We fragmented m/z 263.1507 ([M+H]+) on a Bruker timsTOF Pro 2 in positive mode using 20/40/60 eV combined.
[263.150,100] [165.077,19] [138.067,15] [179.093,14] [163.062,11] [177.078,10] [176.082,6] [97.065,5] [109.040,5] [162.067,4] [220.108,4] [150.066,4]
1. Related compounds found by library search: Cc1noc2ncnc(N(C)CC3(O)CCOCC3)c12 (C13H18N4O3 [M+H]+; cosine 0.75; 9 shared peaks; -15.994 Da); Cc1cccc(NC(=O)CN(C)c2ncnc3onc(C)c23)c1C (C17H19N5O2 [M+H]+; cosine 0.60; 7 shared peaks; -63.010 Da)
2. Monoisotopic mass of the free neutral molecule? 262.1430
3. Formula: C13H18N4O2
4. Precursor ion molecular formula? C13H19N4O2+
5. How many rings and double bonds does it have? 7
6. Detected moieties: pyrimidine
7. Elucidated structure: Cc1noc2ncnc(N(C)CC3CCCOC3)c12
